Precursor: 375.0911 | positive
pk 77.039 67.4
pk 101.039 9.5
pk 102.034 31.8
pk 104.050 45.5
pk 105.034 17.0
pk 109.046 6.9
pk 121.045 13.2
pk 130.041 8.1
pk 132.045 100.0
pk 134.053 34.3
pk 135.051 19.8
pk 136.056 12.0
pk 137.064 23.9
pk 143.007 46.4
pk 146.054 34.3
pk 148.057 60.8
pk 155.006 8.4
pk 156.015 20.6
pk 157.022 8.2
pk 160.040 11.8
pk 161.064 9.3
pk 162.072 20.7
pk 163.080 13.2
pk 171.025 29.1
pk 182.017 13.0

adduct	[M+H]+
formula	C19H16ClFN2O3
smiles	O=C(Cc1noc2ccccc12)N1CCOC(c2ccc(F)c(Cl)c2)C1
instrument	Bruker timsTOF Pro 2
collision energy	60 eV
ccs	187.7
